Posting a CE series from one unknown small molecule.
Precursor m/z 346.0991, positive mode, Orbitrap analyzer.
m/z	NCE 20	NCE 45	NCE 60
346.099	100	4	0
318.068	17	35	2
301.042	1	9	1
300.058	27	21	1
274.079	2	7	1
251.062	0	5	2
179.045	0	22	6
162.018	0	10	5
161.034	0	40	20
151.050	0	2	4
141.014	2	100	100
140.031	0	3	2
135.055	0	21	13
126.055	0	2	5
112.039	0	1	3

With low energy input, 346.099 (C17H14F2N3O3+) is the prominent product ion; with high energy input, 141.014 (C7H3F2O+) is.
adduct: [M+H]+
fragments: 318.068 C15H10F2N3O3+; 300.058 C15H8F2N3O2+; 161.034 C8H5N2O2+; 141.014 C7H3F2O+; 135.055 C7H7N2O+
formula: C17H13F2N3O3
smiles: CCOC(=O)c1cnn2ccc(NC(=O)c3c(F)cccc3F)cc12
name: ethyl 5-(2,6-difluorobenzamido)pyrazolo[1,5-a]pyridine-3-carboxylate
